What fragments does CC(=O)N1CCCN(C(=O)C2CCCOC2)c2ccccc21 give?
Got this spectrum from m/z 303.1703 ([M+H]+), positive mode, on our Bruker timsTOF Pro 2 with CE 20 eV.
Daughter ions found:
85.0651 4
113.0607 4
149.1079 17
191.1187 100
243.1500 4
261.1600 13
285.1598 5
303.1707 61
CCS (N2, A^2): 163.3
